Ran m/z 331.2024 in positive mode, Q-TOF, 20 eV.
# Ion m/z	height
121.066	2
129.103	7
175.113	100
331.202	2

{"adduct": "[M+H]+", "candidate_formulas": "C19H26N2O3 (+2.4 ppm), C17H31O4P (-2.6 ppm), C17H23FN6 (-5.1 ppm); 26 CHNOPSFCl formulas within 10 ppm", "formula": "C19H26N2O3", "precursor_ion": "C19H27N2O3+", "fragments": "175.113 C12H15O+; 129.103 C6H13N2O+", "groups": "amide, methoxy, benzene ring, piperazine", "smiles": "COc1ccc(C2(C(=O)N3CCN(C(C)=O)CC3)CCCC2)cc1"}
